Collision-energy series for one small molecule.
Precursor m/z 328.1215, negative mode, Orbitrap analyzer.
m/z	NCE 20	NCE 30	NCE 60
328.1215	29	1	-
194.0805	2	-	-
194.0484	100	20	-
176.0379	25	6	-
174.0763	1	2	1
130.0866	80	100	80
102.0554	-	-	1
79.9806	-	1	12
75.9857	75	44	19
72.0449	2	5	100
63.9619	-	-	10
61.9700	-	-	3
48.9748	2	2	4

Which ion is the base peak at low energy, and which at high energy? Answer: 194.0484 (C6H12NO4S-) and 72.0449 (C3H6NO-), respectively.
Precursor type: [M-H]-
Which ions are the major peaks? 194.0484 C6H12NO4S-, 176.0379 C6H10NO3S-, 130.0866 C6H12NO2-, 79.9806 H2NO2S-, 75.9857 CH2NOS-, 72.0449 C3H6NO-
Neutral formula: C15H23NO5S
Elucidated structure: COc1ccc(CCS(=O)(=O)NCC2(O)CCOCC2)cc1
